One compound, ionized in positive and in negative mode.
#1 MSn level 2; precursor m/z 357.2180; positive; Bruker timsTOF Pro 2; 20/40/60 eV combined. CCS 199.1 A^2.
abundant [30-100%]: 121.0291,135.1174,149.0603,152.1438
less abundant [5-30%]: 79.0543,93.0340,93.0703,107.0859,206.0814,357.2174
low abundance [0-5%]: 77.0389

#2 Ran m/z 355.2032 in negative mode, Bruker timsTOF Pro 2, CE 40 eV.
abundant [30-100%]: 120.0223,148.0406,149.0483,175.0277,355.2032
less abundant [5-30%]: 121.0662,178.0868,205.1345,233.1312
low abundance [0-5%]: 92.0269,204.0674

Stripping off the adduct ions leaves 356.2107 from 357.2180 as [M+H]+; 356.2105 from 355.2032 as [M-H]-.
{"formula": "C21H28N2O3", "fragments": "from the [M+H]+ precursor, 206.0814 C11H12NO3+; 152.1438 C10H18N+; 149.0603 C9H9O2+; 135.1174 C10H15+; 121.0291 C7H5O2+", "smiles": "CCOc1ccc(C(=O)NCC(=O)NC23CC4CC(CC(C4)C2)C3)cc1"}
